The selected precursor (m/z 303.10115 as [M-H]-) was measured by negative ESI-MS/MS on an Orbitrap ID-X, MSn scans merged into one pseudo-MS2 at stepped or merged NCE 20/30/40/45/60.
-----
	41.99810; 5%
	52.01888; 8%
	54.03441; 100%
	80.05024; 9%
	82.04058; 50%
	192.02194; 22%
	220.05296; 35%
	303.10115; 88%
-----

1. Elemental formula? C15H17ClN4O
2. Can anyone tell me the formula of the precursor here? C15H16ClN4O-
3. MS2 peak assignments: 220.05296 C12H11ClNO-, 192.02194 C10H7ClNO-, 82.04058 C3H4N3-, 80.05024 C5H6N-, 41.99810 CNO-
4. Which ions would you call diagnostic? 41.99810 = cyanate
5. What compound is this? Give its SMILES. Cn1nncc1C(=O)NC(c1ccc(Cl)cc1)C1CCC1
